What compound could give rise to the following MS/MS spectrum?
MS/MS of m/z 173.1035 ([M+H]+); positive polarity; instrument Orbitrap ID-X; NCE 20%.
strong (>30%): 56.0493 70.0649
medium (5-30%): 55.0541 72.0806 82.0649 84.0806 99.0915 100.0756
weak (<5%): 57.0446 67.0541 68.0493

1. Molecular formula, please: C6H12N4O2
2. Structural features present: carboxylic acid; primary amine
3. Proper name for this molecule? azidonorleucine
4. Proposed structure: [N-]=[N+]=NCCCCC(N)C(=O)O
